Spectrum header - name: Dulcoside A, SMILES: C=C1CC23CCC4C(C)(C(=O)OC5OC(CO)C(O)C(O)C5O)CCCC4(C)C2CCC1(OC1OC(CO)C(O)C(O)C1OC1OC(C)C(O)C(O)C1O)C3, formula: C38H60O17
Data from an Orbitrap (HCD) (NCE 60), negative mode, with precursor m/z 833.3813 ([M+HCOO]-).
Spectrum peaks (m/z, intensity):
59.013: 19 C2H3O2-
317.210: 100
479.264: 63 C26H39O8-
